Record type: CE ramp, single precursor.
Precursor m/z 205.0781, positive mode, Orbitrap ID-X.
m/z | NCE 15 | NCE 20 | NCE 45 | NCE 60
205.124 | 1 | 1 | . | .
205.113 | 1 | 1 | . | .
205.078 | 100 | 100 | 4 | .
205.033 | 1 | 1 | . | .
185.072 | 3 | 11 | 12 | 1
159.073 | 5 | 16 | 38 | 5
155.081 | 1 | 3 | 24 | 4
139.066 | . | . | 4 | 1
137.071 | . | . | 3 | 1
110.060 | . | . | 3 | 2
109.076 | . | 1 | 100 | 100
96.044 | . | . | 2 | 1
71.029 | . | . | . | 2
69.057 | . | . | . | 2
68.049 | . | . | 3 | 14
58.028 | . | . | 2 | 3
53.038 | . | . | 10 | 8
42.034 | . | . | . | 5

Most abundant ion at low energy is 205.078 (C8H11F2N2O2+); at high energy it is 109.076 (C6H9N2+).
Give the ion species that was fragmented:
[M+H]+
MolecularFormula:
C8H10F2N2O2
Write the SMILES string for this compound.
Cc1nn(C(F)F)c(C)c1CC(=O)O
What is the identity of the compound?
2-[1-(difluoromethyl)-3,5-dimethyl-1H-pyrazol-4-yl]acetic acid
